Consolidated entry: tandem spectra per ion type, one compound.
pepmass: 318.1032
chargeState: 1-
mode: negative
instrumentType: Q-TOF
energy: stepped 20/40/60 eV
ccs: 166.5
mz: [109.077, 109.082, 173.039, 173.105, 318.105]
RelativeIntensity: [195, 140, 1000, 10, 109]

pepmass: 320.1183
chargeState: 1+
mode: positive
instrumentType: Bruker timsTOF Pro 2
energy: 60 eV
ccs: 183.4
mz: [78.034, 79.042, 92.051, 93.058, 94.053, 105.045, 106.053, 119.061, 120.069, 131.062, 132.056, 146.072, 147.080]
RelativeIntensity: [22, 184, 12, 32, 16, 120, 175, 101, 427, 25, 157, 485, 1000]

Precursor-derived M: 319.1105 from 318.1032 as [M-H]-; 319.1110 from 320.1183 as [M+H]+.
Question: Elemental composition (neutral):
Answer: C14H17N5O2S
Question: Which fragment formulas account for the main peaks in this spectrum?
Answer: from the [M+H]+ precursor, 146.072 C8H8N3+; 132.056 C7H6N3+; 119.061 C7H7N2+; 93.058 C6H7N+; 79.042 C5H5N+
Question: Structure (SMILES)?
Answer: Cc1nc2cc(NS(=O)(=O)c3cn(C(C)C)cn3)ccc2[nH]1
